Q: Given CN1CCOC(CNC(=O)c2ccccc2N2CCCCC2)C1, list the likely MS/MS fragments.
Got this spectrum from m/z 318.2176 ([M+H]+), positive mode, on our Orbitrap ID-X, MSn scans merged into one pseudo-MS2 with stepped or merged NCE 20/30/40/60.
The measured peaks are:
ABUNDANT (>30%): 188.1069 [C12H14NO+]
LESS ABUNDANT (5-30%): 170.0965 [C12H12N+], 132.0807 [C9H10N+], 318.2174 [C18H28N3O2+], 160.0757 [C10H10NO+], 117.0572 [C8H7N+], 130.0651 [C9H8N+], 91.0542, 115.0542 [C9H7+]
LOW ABUNDANCE (<5%): 95.0491 [C6H7O+], 167.0729, 132.0444 [C8H6NO+], 154.0650 [C11H8N+], 155.0729 [C11H9N+], 82.0651 [C5H8N+], 168.0808 [C12H10N+]
